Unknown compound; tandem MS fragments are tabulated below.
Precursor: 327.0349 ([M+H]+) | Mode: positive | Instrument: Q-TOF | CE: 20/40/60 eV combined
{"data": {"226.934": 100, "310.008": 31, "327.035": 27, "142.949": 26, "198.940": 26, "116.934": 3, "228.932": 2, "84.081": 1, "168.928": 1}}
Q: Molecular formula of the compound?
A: C13H15BrN2O3
Q: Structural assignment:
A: NC1CCCN(C(=O)c2cc(Br)c3c(c2)OCO3)C1
